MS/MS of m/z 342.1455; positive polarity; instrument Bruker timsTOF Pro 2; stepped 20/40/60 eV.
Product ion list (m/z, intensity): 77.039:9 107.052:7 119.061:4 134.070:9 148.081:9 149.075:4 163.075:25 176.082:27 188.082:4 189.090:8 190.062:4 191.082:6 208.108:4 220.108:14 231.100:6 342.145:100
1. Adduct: [M+H]+
2. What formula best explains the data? C18H19N3O4
3. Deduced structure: Cc1occc1-c1cc(NC(=O)COc2ccccc2)n(CCO)n1
